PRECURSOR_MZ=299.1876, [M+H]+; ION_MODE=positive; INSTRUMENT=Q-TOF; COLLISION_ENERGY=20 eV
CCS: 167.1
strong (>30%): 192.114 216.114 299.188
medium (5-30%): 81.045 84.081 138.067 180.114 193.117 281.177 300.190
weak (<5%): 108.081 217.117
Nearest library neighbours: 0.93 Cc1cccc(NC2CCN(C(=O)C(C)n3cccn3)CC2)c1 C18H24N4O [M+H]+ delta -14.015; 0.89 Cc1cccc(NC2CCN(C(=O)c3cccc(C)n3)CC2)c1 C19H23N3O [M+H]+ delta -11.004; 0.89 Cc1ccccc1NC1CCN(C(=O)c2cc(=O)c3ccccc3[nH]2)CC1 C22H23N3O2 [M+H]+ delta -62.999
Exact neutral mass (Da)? 298.1794
Determine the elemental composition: C17H22N4O
Diagnostic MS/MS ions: 84.081 = tetrahydropyridinium (piperidine type)
Index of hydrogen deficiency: 9
Structure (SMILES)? Cc1cccc(NC2CCN(C(=O)Cn3cccn3)CC2)c1
